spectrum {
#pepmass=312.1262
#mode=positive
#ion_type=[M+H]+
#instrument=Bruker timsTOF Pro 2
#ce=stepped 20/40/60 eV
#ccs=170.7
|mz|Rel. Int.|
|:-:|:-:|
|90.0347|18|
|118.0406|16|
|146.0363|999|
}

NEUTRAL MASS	311.1182
FORMULA	C16H14FN5O
FRAGMENTS	146.0363 C7H4N3O+
SMILES	O=C(Nc1c(F)cccc1NC1CC1)c1cnn2ncccc12
